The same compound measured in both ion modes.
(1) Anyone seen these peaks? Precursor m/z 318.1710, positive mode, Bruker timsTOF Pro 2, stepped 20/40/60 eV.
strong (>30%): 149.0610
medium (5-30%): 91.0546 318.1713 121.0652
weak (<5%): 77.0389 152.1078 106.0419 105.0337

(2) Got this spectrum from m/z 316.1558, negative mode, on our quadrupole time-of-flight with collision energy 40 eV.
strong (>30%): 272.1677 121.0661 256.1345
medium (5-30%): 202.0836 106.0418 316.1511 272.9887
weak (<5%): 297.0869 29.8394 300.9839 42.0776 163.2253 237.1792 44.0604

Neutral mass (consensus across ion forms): 317.1637 from 318.1710 as [M+H]+; 317.1631 from 316.1558 as [M-H]-
1. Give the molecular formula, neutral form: C18H23NO4
2. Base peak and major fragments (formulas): from the [M+H]+ precursor, 152.1078 C9H14NO+; 149.0610 C9H9O2+; 121.0652 C8H9O+; 91.0546 C7H7+; 77.0389 C6H5+
3. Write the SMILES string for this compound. COc1cc(C(=O)N2CCC(C(=O)O)C3CCCC32)ccc1C
